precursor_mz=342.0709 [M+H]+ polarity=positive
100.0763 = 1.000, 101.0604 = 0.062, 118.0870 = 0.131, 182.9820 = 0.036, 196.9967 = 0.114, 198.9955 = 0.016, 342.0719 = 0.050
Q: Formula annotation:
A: C15H20BrNO3
Q: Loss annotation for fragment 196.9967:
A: C6H11NO3
Q: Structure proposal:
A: Cc1cc(CCC(=O)NC(C)CCC(=O)O)ccc1Br
Q: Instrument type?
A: Bruker timsTOF Pro 2
Q: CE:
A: 20 eV
Q: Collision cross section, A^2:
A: 169.5
